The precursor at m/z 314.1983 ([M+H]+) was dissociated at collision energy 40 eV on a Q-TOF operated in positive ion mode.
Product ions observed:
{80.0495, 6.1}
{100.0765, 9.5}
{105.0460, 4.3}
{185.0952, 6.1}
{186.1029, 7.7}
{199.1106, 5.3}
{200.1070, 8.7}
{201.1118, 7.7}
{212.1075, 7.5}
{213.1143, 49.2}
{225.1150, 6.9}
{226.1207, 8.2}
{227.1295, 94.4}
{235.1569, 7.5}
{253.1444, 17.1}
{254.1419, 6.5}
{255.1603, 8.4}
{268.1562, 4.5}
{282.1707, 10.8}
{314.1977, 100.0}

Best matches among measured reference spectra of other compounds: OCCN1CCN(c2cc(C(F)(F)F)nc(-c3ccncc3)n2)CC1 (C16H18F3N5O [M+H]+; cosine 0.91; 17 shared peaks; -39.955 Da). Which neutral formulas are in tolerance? C14H24FN5O2 (-1.2 ppm), C9H25ClFN9 (+1.5 ppm), C17H23N5O (+2.4 ppm); 16 CHNOPSFCl formulas within 10 ppm. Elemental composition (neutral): C17H23N5O. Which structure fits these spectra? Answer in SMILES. CCc1cc(N2CCN(CCO)CC2)nc(-c2ccncc2)n1.
